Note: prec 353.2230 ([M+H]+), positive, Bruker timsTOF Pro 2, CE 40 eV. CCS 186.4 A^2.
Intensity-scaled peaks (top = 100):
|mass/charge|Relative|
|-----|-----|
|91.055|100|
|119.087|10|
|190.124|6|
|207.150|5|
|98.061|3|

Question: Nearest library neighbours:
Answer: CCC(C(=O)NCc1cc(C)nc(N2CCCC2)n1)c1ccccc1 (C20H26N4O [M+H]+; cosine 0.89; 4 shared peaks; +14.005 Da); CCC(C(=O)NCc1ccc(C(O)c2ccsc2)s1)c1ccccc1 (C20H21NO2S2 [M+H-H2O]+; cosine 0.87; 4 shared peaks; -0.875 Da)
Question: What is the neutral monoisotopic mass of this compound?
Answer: 352.2151
Question: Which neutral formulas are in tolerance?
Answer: C15H28N8S (-0.1 ppm), C22H28N2O2 (+1.8 ppm), C12H26F2N8O2 (+3.0 ppm), C15H33N2O5P (+8.6 ppm), C10H25F5N8 (+9.9 ppm); 32 CHNOPSFCl formulas within 10 ppm
Question: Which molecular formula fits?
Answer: C22H28N2O2
Question: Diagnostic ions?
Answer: 91.055 = benzyl/tropylium
Question: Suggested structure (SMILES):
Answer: CCC(C(=O)NCC1CN(Cc2ccccc2)CCO1)c1ccccc1
